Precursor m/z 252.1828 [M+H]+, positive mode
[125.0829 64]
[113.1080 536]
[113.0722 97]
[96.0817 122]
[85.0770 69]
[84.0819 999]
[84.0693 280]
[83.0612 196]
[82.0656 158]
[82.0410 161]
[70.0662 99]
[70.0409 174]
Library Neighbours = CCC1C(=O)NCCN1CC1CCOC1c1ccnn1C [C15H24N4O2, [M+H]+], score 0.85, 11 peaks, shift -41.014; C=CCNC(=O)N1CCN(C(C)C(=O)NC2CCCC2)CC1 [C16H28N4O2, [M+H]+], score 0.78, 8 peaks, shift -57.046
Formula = C12H21N5O
Precursor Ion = C12H22N5O+
Smiles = CCC1C(=O)NCCN1Cc1ncnn1C(C)C
Instrument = Bruker timsTOF Pro 2
Collision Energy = 60 eV
Ccs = 157.6
